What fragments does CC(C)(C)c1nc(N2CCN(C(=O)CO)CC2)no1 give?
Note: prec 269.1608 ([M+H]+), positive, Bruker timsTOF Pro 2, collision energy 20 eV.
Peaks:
85.0766 = 5% C4H9N2+
110.0720 = 3% C5H8N3+
127.0984 = 6% C5H11N4+
128.0820 = 4%
143.0817 = 4% C6H11N2O2+
185.1038 = 6% C7H13N4O2+
211.1561 = 95% C10H19N4O+
269.1614 = 100% C12H21N4O3+
